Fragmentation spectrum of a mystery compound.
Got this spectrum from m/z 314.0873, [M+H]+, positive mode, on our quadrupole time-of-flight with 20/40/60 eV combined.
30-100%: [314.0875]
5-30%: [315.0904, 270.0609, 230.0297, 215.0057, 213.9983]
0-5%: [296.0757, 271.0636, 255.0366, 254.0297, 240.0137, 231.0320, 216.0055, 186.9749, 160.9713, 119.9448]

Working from [M+H]+: M = 314.0873 - 1.0073 = 313.0800 Da.
Elemental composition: C13H20BrN3O, +3.4 ppm, RDBE 5.
Diagnostic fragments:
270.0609 C11H17BrN3+, loss of C2H4O
230.0297 C8H13BrN3+, loss of C5H8O
213.9983 C7H9BrN3+, loss of C6H12O
Conclusion: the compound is Cc1nc(C(C)C)nc(NCC2CC(O)C2)c1Br, formula C13H20BrN3O.
